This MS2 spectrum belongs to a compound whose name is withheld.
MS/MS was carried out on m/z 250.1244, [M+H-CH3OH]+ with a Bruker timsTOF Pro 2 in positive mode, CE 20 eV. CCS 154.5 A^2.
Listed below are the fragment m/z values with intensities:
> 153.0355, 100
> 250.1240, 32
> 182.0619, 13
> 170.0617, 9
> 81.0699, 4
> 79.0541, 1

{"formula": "C15H20FNO3", "smiles": "COCC1(CCNC(=O)c2cc(F)ccc2OC)CC1"}
